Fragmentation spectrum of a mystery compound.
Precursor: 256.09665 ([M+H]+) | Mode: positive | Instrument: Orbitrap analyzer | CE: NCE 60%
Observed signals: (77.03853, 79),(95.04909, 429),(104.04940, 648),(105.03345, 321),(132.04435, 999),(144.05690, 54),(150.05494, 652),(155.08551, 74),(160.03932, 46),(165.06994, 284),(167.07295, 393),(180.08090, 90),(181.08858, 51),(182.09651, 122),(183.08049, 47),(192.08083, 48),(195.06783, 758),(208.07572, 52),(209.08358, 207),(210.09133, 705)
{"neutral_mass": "255.0895", "precursor_ion": "C15H14NO3+", "fragments": "210.09133 C14H12NO+; 195.06783 C13H9NO+; 150.05494 C8H8NO2+; 132.04435 C8H6NO+; 104.04940 C7H6N+", "neutral_losses": "CH2O2 (formic acid (or H2O + CO)) to 210.09133", "diagnostic_ions": "105.03345 = benzoyl, 77.03853 = phenyl", "formula": "C15H13NO3", "rdbe": "10", "class": "Benzenoids > Benzene and substituted derivatives > Benzophenones", "groups": "carboxylic acid; ketone; aniline nitrogen; benzene ring", "name": "Amfenac", "smiles": "Nc1c(CC(=O)O)cccc1C(=O)c1ccccc1"}
